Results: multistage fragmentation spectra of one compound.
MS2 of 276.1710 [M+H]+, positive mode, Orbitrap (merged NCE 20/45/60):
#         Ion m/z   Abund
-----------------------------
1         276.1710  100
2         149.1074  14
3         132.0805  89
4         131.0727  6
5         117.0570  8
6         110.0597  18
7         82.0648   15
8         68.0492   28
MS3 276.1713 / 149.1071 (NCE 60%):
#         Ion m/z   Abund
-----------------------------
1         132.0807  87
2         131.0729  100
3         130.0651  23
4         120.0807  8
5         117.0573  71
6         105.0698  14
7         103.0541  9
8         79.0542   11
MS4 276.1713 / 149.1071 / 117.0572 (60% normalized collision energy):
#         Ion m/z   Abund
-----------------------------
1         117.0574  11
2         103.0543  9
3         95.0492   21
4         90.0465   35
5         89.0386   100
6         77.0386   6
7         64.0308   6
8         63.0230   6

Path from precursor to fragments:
C15H22N3O2+, minus C6H9NO2 gives C9H13N2+, minus CH6N gives C8H7N+
Elemental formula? C15H21N3O2
Which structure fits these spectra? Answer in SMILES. O=C(CC1CNCC1O)NCc1cncc2c1CCC2
